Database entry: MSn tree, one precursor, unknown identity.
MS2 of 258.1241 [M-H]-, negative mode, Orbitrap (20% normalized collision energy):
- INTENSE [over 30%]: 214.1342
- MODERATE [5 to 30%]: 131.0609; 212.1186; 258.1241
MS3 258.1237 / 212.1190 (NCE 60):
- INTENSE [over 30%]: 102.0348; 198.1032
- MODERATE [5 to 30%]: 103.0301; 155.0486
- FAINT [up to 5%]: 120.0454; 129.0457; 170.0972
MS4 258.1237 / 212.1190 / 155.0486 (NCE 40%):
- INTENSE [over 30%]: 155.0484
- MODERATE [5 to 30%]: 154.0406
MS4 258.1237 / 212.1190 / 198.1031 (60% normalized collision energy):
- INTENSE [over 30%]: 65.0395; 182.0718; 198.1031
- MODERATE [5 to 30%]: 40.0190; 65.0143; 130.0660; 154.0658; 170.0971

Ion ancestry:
C14H16N3O2-, minus CH2O2 gives C13H14N3-, minus C4H9 gives C9H5N3-
C14H16N3O2-, minus CH2O2 gives C13H14N3-, minus CH2 gives C12H12N3-
Based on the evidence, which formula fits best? C14H17N3O2
Structure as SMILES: CC(C)(C)c1cc(C(=O)O)nn1Cc1cccnc1
